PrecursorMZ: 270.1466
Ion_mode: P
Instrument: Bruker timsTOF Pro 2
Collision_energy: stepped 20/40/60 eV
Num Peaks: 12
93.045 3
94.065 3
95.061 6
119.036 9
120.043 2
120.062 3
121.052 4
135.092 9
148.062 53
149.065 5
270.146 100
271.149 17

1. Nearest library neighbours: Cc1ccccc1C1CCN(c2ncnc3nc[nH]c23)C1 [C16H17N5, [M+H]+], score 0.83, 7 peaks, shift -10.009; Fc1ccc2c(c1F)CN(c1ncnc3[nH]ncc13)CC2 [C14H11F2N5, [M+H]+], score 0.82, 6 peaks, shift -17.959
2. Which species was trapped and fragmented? [M+H]+
3. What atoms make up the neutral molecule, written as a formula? C13H15N7
4. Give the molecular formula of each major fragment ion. 148.062 C6H6N5+; 135.092 C8H11N2+; 119.036 C5H3N4+
5. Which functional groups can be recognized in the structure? pyrrolidine, pyrazole, pyrimidine
6. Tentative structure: Cn1cc(C2CCN(c3ncnc4[nH]ncc34)C2)cn1
